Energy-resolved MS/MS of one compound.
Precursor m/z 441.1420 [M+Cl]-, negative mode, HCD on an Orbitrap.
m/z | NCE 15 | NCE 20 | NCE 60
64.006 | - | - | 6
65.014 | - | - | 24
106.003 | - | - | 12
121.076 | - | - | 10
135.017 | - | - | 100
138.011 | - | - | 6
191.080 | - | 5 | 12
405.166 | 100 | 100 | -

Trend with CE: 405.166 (C19H20F3N6O-) dominant early, 135.017 (C4H2F3N2-) dominant late.
{"fragments": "405.166 C19H20F3N6O-; 191.080 C8H10F3N2-; 135.017 C4H2F3N2-", "formula": "C19H21F3N6O", "smiles": "Cc1cc(C)n(-c2ccc(NC(=O)c3cnn(C(C)(C)C)c3C(F)(F)F)cn2)n1"}
